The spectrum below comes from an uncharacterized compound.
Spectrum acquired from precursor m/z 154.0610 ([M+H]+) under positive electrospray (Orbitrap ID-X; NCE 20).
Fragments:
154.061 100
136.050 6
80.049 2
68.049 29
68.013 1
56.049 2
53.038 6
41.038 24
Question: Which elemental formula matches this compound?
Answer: C6H7N3O2
Question: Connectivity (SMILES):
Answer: C(C=C)n1cc(C(=O)O)nn1
